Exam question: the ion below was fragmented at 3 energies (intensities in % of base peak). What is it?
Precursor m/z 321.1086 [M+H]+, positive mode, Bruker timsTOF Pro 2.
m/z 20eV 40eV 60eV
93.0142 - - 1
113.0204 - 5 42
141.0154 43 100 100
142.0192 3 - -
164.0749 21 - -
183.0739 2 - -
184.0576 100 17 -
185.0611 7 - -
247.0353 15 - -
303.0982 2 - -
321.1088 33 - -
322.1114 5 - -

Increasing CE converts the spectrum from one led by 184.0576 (C9H8F2NO+) to one led by 141.0154 (C7H3F2O+).
Q: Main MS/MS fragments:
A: 247.0353 C9H9F2N2O2S+, 184.0576 C9H8F2NO+, 164.0749 C6H14NO2S+, 141.0154 C7H3F2O+, 113.0204 C6H3F2+
Q: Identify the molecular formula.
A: C13H18F2N2O3S
Q: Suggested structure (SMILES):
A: c1(F)cccc(F)c1C(=O)NCCNS(=O)(=O)CCCC
